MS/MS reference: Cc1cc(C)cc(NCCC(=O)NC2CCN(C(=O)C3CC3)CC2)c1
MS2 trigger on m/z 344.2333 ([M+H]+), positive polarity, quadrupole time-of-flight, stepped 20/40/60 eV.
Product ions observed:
1) 344.2336, 769
2) 211.1446, 313
3) 169.1345, 41
4) 152.1079, 61
5) 143.1187, 167
6) 134.0970, 999
7) 105.0706, 84
8) 84.0820, 91
